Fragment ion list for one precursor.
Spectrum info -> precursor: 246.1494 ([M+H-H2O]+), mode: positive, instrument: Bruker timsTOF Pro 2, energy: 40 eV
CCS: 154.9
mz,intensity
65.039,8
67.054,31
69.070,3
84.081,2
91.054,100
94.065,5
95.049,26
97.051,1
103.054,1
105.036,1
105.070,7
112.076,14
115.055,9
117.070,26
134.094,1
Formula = C15H21NO3
Smiles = CC1(O)CC(C(=O)NC(CO)Cc2ccccc2)C1
Name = 3-hydroxy-N-[(2S)-1-hydroxy-3-phenylpropan-2-yl]-3-methylcyclobutane-1-carboxamide
